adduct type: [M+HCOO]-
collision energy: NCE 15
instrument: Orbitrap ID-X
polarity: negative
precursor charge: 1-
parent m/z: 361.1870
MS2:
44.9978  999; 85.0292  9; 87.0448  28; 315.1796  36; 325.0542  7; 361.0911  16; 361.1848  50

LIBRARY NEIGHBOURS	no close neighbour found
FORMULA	C16H28O6
CLASS	Organoheterocyclic compounds > Oxocins
SMILES	C1(O)C=CC(O)CC(CC(O)CCC)OC(=O)C(C)(C)C1O
